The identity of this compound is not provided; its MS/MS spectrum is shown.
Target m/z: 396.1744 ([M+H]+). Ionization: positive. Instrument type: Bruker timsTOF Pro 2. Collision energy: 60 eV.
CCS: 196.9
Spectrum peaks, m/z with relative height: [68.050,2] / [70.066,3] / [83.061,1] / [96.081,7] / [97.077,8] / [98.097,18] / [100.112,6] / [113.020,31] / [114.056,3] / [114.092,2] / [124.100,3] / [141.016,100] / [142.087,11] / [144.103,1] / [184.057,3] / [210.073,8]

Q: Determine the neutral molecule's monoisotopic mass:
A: 395.1657
Q: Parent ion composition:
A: C19H24F2N3O4+
Q: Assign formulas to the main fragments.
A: 210.073 C11H10F2NO+; 142.087 C7H12NO2+; 141.016 C7H3F2O+; 113.020 C6H3F2+; 100.112 C6H14N+; 98.097 C6H12N+; 97.077 C5H9N2+; 96.081 C6H10N+
Q: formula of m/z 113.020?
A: C6H3F2+
Q: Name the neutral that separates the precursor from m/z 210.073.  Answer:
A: C8H14N2O3
Q: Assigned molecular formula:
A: C19H23F2N3O4
Q: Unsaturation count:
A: 9
Q: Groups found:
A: carboxylic acid, amide, lactam, tertiary amine, benzene ring, piperazine, aryl fluoride
Q: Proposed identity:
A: 2-{3-[4-(3,4-difluorobenzoyl)piperazin-1-yl]-2-oxoazepan-1-yl}acetic acid
Q: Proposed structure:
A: O=C(O)CN1CCCCC(N2CCN(C(=O)c3ccc(F)c(F)c3)CC2)C1=O
